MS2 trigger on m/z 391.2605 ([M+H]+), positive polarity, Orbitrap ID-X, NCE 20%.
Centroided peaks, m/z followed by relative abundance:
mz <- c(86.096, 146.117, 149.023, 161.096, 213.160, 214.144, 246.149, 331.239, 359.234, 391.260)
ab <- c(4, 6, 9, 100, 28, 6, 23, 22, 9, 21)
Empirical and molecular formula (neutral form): C22H34N2O4
Connectivity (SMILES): COC(=O)C(CC(C)C)NC(=O)CCCNC(=O)c1ccc(C(C)(C)C)cc1
